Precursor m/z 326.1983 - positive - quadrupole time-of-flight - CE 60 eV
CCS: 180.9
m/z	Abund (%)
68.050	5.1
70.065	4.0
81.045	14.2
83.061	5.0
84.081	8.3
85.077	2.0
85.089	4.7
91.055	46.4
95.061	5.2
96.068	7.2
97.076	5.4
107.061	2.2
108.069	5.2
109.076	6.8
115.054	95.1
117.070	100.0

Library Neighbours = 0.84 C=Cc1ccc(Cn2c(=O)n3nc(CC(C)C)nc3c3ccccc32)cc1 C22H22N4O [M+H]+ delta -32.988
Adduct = [M+H]+
Neutral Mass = 325.1903
Candidate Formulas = C15H24FN5O2 (-1.2 ppm), C18H23N5O (+2.3 ppm), C13H23F4N5 (+6.3 ppm), C15H29F2NO2S (+7.1 ppm), C16H33Cl2NO (-8.9 ppm); 21 CHNOPSFCl formulas within 10 ppm
Formula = C18H23N5O
Diagnostic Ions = 91.055 = benzyl/tropylium
Groups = amide, tertiary amine, benzene ring, pyrrolidine
Smiles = CN(C)C1CN(C(=O)C2Cc3ccccc3C2)CC1n1ccnn1
